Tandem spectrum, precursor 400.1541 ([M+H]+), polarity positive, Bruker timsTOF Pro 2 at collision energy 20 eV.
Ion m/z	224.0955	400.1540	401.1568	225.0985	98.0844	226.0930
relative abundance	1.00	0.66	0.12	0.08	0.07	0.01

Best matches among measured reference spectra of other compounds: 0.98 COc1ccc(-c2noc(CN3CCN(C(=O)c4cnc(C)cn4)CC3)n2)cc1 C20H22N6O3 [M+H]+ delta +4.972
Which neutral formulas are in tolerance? C15H19F2N7O4 (+0.4 ppm), C15H25ClF3N5S (-0.8 ppm), C20H22ClN5O2 (+1.6 ppm), C26H22FNS (+2.8 ppm), C23H26FNS2 (-5.6 ppm); 119 CHNOPSFCl formulas within 10 ppm
So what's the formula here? C20H22ClN5O2
What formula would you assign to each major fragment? 224.0955 C11H15ClN3+, 98.0844 C5H10N2+
Report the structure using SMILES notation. COc1ccc(-c2noc(CN3CCN(Cc4ncccc4Cl)CC3)n2)cc1
